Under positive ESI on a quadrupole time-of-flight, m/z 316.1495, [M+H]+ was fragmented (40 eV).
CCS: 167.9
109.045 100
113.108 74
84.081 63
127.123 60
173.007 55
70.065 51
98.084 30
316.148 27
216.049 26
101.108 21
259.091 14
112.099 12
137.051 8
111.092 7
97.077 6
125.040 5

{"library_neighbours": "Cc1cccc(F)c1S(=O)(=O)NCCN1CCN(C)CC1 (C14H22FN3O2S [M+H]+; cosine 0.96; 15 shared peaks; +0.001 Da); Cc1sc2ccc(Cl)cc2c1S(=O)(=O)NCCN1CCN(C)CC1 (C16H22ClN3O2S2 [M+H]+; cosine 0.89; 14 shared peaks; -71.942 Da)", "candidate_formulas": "C14H22FN3O2S (+1.7 ppm), C13H21N3O6 (-2.6 ppm), C13H27ClFNO2S (-4.1 ppm); 34 CHNOPSFCl formulas within 10 ppm", "formula": "C14H22FN3O2S", "fragments": "113.108 C6H13N2+; 109.045 C7H6F+; 84.081 C5H10N+", "diagnostic_ions": "109.045 = fluorobenzyl", "smiles": "Cc1cc(F)ccc1S(=O)(=O)NCCN1CCN(C)CC1", "name": "4-fluoro-2-methyl-N-[2-(4-methylpiperazin-1-yl)ethyl]benzene-1-sulfonamide"}
